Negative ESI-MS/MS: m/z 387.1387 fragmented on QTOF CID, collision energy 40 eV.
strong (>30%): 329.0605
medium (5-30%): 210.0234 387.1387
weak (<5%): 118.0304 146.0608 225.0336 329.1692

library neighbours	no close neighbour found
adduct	[M-H]-
neutral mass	388.1457
candidate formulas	C20H24N2O4S (+0.8 ppm), C12H24Cl2F2N8 (-2.4 ppm), C21H25O5P (+5.2 ppm), C12H20F4N6O4 (-5.8 ppm), C11H23F2N6O5P (+6.2 ppm); 125 CHNOPSFCl formulas within 10 ppm
formula	C20H24N2O4S
fragments	329.0605 C16H13N2O4S-; 210.0234 C9H8NO3S-; 146.0608 C9H8NO-
rdbe	10
groups	lactam; sulfonamide; benzene ring
smiles	CC(C)Oc1ccc(C(C)NS(=O)(=O)c2ccc3c(c2)C(=O)NCC3)cc1
